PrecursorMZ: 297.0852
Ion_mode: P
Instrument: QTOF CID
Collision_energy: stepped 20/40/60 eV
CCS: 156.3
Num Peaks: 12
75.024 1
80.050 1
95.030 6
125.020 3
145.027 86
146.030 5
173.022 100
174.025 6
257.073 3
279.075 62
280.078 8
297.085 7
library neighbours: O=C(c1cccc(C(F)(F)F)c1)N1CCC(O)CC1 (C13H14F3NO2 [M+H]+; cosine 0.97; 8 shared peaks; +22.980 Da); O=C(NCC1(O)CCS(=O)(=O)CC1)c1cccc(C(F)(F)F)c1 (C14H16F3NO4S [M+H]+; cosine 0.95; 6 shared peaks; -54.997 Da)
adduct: [M+H]+
candidate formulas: C8H17Cl2F3N4 (-1.1 ppm), C10H17ClN2O6 (+1.4 ppm), C14H11F3N2O2 (+2.2 ppm), C8H16N4O6S (-3.8 ppm), C7H16F4N4S2 (+9.0 ppm); 52 CHNOPSFCl formulas within 10 ppm
formula: C14H11F3N2O2
smiles: Cn1cccc(NC(=O)c2ccccc2C(F)(F)F)c1=O
name: N-(1-methyl-2-oxo-1,2-dihydropyridin-3-yl)-2-(trifluoromethyl)benzamide
